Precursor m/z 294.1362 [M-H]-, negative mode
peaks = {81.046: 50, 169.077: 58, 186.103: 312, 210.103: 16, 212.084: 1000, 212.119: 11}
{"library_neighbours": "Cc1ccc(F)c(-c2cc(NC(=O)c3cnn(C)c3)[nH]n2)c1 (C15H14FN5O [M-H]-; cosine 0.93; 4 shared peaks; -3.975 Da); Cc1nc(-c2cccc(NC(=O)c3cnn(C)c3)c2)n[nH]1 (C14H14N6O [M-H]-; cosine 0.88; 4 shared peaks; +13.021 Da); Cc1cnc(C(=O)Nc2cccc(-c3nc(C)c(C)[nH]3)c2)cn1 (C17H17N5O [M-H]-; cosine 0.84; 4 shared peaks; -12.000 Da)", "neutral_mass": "295.1433", "formula": "C16H17N5O", "precursor_ion": "C16H16N5O-", "smiles": "Cc1nc(-c2cccc(NC(=O)c3cnn(C)c3)c2)[nH]c1C", "instrument": "Bruker timsTOF Pro 2", "collision_energy": "40 eV", "ccs": "184.6"}
